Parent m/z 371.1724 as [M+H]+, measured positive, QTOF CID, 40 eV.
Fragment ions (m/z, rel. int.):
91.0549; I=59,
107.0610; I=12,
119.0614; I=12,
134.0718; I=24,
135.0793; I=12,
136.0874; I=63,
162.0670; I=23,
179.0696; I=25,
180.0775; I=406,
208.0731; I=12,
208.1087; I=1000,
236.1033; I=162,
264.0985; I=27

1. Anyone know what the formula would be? C19H22N4O4
2. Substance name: ethyl 2-[(benzylcarbamoyl)methyl]-3-oxo-2H,3H,5H,6H,7H,8H-pyrido[4,3-c]pyridazine-6-carboxylate
3. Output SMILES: CCOC(=O)N1CCc2nn(CC(=O)NCc3ccccc3)c(=O)cc2C1
